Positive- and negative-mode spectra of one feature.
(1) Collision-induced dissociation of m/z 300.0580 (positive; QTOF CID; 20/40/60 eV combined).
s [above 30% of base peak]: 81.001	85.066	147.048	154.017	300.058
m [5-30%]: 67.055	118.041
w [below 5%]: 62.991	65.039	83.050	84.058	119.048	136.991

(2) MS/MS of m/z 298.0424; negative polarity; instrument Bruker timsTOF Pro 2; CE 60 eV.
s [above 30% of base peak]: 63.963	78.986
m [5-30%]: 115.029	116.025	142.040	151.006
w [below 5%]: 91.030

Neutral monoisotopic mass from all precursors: 299.0507 from 300.0580 as [M+H]+; 299.0497 from 298.0424 as [M-H]-.
1. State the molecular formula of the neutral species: C12H14ClN3O2S
2. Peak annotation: from the [M-H]- precursor, 151.006 C7H4ClN2-; 142.040 C8H4N3-; 116.025 C6H2N3-; 78.986 CH3O2S-; 63.963 O2S-
3. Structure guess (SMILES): CC(Nc1ncc(C#N)cc1Cl)C1(S(C)(=O)=O)CC1
